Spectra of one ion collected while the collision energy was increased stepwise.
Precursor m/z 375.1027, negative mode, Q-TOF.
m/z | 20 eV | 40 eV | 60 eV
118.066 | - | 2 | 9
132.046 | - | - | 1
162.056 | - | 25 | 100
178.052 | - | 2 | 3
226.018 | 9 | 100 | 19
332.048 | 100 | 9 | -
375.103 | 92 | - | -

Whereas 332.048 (C15H12N2O5S-) is the most intense fragment under gentle conditions, 162.056 (C9H8NO2-) prevails under harsh ones.
adduct	[M-H]-
formula	C18H20N2O5S
smiles	CC(C)Oc1ccc(NS(=O)(=O)c2ccc(N3CCOC3=O)cc2)cc1
name	4-(2-oxo-1,3-oxazolidin-3-yl)-N-[4-(propan-2-yloxy)phenyl]benzene-1-sulfonamide
